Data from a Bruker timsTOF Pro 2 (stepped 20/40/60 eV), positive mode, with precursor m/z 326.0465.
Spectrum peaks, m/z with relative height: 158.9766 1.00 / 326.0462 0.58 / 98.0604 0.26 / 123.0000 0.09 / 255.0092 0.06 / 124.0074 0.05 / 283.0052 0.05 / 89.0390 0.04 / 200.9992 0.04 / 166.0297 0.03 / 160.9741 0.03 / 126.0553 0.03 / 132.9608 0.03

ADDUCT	[M+H]+
FORMULA	C14H13Cl2N3O2
GROUPS	lactam, benzene ring, aryl chloride
SMILES	CN1CC(c2nc(Cc3c(Cl)cccc3Cl)no2)CC1=O
